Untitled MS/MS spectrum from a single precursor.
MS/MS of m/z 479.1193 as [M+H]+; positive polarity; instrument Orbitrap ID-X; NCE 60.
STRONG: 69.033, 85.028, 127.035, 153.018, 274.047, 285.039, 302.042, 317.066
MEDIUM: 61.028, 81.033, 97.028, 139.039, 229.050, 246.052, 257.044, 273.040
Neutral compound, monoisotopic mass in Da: 478.1111. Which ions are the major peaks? 317.066 C16H13O7+, 302.042 C15H10O7+, 285.039 C15H9O6+, 274.047 C14H10O6+, 153.018 C7H5O4+, 97.028 C5H5O2+, 85.028 C4H5O2+, 69.033 C4H5O+. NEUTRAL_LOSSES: C6H10O5 (an anhydrohexose) to 317.066. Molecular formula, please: C22H22O12. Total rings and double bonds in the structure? 12. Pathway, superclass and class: Shikimates and Phenylpropanoids / Flavonoids. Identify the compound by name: isorhamnetin-3-O-glucoside. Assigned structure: COc1cc(-c2oc3cc(O)cc(O)c3c(=O)c2OC2OC(CO)C(O)C(O)C2O)ccc1O.
